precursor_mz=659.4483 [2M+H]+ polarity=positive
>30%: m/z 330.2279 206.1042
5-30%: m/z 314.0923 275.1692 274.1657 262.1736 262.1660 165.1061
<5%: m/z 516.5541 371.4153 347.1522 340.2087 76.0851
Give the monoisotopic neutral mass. 329.2216
What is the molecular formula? C18H27N5O
Give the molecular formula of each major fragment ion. 330.2279 C18H28N5O+; 274.1657 C14H20N5O+; 262.1660 C13H20N5O+; 206.1042 C9H12N5O+
Structure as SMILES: n1cc(NC(=O)c2cnn(C(C)(C)C)c2C)c(C)n1C1CCCC1
Name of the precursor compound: 1-tert-butyl-N-(1-cyclopentyl-5-methyl-1H-pyrazol-4-yl)-5-methyl-1H-pyrazole-4-carboxamide
MS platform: Bruker timsTOF Pro 2
Which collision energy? 60 eV
Collision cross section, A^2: 267.9
